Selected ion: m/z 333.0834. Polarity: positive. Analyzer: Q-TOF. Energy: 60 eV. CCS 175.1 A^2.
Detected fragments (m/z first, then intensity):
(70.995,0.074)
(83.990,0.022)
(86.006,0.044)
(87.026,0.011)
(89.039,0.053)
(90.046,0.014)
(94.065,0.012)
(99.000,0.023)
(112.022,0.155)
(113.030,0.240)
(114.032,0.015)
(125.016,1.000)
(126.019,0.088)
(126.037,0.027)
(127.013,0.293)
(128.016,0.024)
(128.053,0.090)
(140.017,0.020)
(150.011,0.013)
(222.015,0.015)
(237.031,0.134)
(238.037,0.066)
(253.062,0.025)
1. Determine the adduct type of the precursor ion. [M+H]+
2. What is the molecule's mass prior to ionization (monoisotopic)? 332.0750
3. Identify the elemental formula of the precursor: C17H18ClN2OS+
4. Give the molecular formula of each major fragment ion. 125.016 C7H6Cl+; 113.030 C5H7NS+; 112.022 C5H6NS+; 89.039 C7H5+; 86.006 C3H4NS+
5. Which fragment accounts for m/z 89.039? C7H5+
6. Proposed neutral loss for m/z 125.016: C10H12N2OS
7. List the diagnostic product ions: 125.016 = chlorobenzyl
8. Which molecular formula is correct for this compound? C17H17ClN2OS
9. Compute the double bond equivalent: 10
10. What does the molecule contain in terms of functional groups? amide, benzene ring, thiazole, aryl chloride, alkyne
11. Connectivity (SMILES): C(NC(=O)CCCC#C)c1csc(Cc2ccc(Cl)cc2)n1
